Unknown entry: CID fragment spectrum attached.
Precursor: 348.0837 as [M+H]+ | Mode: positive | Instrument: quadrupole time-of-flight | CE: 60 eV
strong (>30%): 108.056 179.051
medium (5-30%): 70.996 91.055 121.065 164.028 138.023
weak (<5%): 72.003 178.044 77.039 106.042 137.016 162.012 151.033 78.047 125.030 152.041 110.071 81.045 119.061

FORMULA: C16H17N3O2S2
NAME: 4-{[(3-methoxyphenyl)methanesulfinyl]methyl}-2-(1-methyl-1H-pyrazol-4-yl)-1,3-thiazole
SMILES: COc1cccc(CS(=O)Cc2csc(-c3cnn(C)c3)n2)c1
